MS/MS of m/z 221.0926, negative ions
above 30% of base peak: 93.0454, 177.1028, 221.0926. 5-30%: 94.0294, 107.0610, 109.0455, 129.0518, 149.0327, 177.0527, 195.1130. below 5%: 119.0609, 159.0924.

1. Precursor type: [M-H]-
2. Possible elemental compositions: C6H15ClN6O (+1.3 ppm), C9H16F2N2S (-1.6 ppm), C11H14N2O3 (-2.5 ppm)
3. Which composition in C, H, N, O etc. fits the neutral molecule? C11H14N2O3
4. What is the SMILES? O=C(O)c1ccnc(N2CCCC2CO)c1
5. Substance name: 2-[2-(hydroxymethyl)pyrrolidin-1-yl]pyridine-4-carboxylic acid
6. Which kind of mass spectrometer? Orbitrap ID-X
7. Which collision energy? merged NCE 20/30/60
